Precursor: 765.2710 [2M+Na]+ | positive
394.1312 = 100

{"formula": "C18H21N5O2S", "precursor_ion": "C36H42N10NaO4S2+", "instrument": "Bruker timsTOF Pro 2", "collision_energy": "20/40/60 eV combined", "ccs": "262.4"}
